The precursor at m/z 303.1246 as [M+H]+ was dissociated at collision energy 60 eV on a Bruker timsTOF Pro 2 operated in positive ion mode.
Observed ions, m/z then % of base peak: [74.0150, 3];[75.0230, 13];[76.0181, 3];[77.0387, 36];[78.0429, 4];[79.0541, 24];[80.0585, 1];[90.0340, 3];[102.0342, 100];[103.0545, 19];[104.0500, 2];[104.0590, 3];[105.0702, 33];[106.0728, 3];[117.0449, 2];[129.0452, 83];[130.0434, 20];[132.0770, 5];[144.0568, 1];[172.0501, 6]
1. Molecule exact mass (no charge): 302.1168
2. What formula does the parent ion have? C18H15N4O+
3. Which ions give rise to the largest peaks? 105.0702 C8H9+; 103.0545 C8H7+; 77.0387 C6H5+
4. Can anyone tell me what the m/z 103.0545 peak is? C8H7+
5. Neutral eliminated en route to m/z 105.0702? C10H6N4O
6. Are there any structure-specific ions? 77.0387 = phenyl
7. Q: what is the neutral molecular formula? C18H14N4O
8. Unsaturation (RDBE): 14
9. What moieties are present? benzene ring; pyrimidine
10. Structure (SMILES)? c12nc(=O)c(-c3ccc(C)c(C)c3)nn1cnc1ccccc12
